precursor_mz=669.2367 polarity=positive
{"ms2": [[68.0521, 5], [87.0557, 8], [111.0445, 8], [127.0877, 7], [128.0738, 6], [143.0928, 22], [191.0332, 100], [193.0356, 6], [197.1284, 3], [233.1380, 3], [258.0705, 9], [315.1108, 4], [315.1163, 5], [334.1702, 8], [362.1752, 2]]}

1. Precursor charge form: [2M+H]+
2. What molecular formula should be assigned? C14H17F3N2O4
3. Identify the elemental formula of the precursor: C28H35F6N4O8+
4. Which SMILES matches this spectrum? CCc1occ(C(F)(F)F)c1C(=O)N1CC(O)C(CC(N)=O)C1
5. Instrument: Bruker timsTOF Pro 2
6. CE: 60 eV
7. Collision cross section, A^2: 241.9
